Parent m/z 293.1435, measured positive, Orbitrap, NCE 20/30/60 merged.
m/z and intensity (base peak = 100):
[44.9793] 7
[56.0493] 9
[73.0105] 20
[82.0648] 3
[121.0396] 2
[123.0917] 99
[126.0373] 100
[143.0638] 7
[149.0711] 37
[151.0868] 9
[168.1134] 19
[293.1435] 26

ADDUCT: [M+H]+
NEUTRAL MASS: 292.1358
PRECURSOR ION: C14H21N4OS+
FRAGMENTS: 149.0711 C8H9N2O+; 126.0373 C6H8NS+; 123.0917 C7H11N2+
FORMULA: C14H20N4OS
RDBE: 7
GROUPS: amide, pyrazole, thiazole
SMILES: Cc1csc(C(C)NC(=O)Cc2c(C)nn(C)c2C)n1
